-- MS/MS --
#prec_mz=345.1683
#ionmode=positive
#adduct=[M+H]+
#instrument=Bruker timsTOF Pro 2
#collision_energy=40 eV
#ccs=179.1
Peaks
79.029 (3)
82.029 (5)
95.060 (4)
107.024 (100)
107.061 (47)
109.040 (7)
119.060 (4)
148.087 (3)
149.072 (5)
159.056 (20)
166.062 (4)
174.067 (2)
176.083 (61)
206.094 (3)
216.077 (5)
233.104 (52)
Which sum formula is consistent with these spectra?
C16H20N6O3
What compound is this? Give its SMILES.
CC(C)c1nc(C2CCCN2c2c(C#N)c(=O)n(C)c(=O)n2C)no1
